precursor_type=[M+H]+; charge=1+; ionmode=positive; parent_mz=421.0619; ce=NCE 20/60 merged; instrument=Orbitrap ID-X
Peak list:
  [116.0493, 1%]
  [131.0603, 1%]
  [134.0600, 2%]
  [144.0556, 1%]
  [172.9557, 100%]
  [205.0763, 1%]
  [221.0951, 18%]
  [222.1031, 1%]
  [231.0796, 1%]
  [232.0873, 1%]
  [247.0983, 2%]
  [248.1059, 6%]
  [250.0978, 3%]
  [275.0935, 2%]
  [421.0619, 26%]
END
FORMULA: C22H14Cl2N4O
GROUPS: amide, benzene ring, indole, pyrazole, aryl chloride
NAME: MD2-TLR4-IN-1
SMILES: O=C(Nc1ccc2[nH]nc(-c3ccc4[nH]ccc4c3)c2c1)c1c(Cl)cccc1Cl
